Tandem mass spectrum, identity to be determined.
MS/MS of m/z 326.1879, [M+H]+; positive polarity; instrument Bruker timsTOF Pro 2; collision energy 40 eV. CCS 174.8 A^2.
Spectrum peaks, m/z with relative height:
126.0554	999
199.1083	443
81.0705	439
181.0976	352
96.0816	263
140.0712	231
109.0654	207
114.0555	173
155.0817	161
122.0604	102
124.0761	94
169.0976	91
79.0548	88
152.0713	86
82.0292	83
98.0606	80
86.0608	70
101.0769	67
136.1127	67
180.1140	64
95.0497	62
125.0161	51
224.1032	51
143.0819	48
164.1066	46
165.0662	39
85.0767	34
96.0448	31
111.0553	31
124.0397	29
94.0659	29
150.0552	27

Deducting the [M+H]+ adduct from the precursor gives 326.1879 - 1.0073 = 325.1806 Da.
Neutral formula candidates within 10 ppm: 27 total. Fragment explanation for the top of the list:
C9H24FN9OS -0.7 ppm, 90%
C16H24FN3O3 +1.4 ppm, 99%
C10H25FN7O2P +4.6 ppm, 93%
C19H23N3O2 +4.9 ppm, 86%
C12H20FN9O +9.7 ppm, 87%
The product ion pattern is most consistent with C16H24FN3O3 (mass error +1.4 ppm, RDBE 6).
Top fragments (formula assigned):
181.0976 C9H13N2O2+, loss of C7H12FNO
155.0817 C7H11N2O2+, loss of C9H14FNO
140.0712 C7H10NO2+, loss of C9H15FN2O
126.0554 C6H8NO2+, loss of C10H17FN2O
124.0761 C7H10NO+, loss of C9H15FN2O2
122.0604 C7H8NO+, loss of C9H17FN2O2
114.0555 C5H8NO2+, loss of C11H17FN2O
96.0816 C6H10N+, loss of C10H15FN2O3
81.0705 C6H9+, loss of C10H16FN3O3
Annotation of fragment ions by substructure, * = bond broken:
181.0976 *CC(C*)N1CC(C(=O)NC)CC1=O
155.0817 *C(*)N1CC(C(=O)NC)CC1=O
126.0554 *CC(CC(*)=O)C(=O)NC
114.0555 *C(=O)CC(*)C(=O)NC
Solution: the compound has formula C16H24FN3O3 and SMILES CNC(=O)C1CC(=O)N(C2CN(C(=O)C3(F)CCCCC3)C2)C1.
